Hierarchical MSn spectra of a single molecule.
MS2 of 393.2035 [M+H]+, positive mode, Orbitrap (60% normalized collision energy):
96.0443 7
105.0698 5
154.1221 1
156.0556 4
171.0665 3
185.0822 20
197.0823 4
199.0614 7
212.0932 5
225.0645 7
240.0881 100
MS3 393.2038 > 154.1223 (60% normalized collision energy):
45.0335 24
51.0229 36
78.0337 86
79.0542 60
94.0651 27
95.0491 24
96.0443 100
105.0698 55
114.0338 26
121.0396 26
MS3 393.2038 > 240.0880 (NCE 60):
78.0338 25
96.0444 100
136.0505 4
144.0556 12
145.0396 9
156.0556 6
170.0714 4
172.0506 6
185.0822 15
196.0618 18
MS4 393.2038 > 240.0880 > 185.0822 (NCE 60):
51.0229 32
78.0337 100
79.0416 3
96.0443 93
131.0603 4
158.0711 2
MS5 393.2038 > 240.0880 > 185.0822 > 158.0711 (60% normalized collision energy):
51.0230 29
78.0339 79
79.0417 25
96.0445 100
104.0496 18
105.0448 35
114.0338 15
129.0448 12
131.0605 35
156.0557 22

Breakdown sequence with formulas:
C21H25N6O2+ -(C12H9N5O)-> C9H16NO+
C21H25N6O2+ -(C9H15NO)-> C12H10N5O+ -(C2HNO)-> C10H9N4+ -(CHN)-> C9H8N3+
1. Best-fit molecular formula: C21H24N6O2
2. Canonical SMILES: COC1C2CC3CN(C(=O)Nc4c(-c5cnn(C)c5)nc5ccccn45)C1C3C2
